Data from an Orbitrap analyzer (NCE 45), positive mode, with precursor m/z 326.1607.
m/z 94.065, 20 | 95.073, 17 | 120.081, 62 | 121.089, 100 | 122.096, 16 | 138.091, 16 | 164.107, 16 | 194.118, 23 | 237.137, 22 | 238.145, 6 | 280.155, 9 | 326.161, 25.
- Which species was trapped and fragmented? [M+H]+
- Neutral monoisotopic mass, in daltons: 325.1525
- What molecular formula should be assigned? C16H23NO6
- Class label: Organoheterocyclic compounds / Pyrrolizines
- Molecular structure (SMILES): CC1C(=O)OC2CCN3CC=C(COC(=O)C(C)(O)C1(C)O)C23
- Compound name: monocrotaline
- Organisms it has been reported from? Crotalaria spectabilis, Crotalaria juncea and 18 more
